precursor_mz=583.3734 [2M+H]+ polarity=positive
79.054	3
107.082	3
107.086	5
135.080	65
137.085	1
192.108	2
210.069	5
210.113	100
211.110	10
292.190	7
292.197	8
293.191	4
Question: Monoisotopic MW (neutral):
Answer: 291.1834
Question: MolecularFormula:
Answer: C17H25NO3
Question: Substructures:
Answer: ester, amide
Question: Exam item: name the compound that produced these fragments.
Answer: cyclohexyl 2-({tricyclo[3.2.1.0,2,4]octan-3-yl}formamido)acetate
Question: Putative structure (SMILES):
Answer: O=C(CNC(=O)C1C2C3CCC(C3)C12)OC1CCCCC1
Question: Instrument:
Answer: Bruker timsTOF Pro 2
Question: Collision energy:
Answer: 40 eV
Question: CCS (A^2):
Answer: 264.2
